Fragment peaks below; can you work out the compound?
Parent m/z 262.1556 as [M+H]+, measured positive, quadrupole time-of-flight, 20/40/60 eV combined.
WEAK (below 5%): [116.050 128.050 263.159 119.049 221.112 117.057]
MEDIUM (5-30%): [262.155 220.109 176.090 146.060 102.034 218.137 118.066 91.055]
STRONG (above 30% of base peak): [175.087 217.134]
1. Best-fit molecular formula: C14H19N3O2
2. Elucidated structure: CC(C)N(CCOc1ccc(C#N)cc1)CC(N)=O
